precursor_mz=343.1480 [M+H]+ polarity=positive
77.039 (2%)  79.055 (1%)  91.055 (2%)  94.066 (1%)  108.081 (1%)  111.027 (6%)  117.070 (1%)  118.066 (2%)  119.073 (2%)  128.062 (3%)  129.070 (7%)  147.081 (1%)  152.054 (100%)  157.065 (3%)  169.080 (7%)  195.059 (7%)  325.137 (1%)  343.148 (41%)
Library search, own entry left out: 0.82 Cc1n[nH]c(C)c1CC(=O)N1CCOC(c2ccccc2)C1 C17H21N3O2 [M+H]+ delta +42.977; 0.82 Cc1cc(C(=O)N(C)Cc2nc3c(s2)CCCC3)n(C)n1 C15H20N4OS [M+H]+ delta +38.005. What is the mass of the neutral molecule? 342.1402. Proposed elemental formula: C19H22N2O2S. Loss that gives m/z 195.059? C10H12O. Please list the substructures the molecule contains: amide; alcohol; benzene ring; thiazole. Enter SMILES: O=C(NCc1nc2c(s1)CCCC2)C1(O)CCc2ccccc2C1. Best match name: 2-hydroxy-N-[(4,5,6,7-tetrahydro-1,3-benzothiazol-2-yl)methyl]-1,2,3,4-tetrahydronaphthalene-2-carboxamide. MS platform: Bruker timsTOF Pro 2. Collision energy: stepped 20/40/60 eV. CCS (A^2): 185.9.
